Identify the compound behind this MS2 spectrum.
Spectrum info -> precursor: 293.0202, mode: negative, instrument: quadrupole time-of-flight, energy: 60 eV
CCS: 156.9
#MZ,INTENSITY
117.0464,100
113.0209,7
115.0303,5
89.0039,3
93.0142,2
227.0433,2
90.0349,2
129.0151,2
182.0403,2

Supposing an [M-H]- ion, M works out to 293.0202 + 1.0073 = 294.0275 Da.
Accurate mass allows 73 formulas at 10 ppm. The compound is C13H8F2N2O2S (+0.1 ppm, 10 rings plus double bonds).
Formulas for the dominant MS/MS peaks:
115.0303 C7H3N2-, loss of C6H4F2O2S
113.0209 C6H3F2-, loss of C7H4N2O2S
The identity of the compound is N#Cc1ccccc1NS(=O)(=O)c1ccc(F)c(F)c1, formula C13H8F2N2O2S.
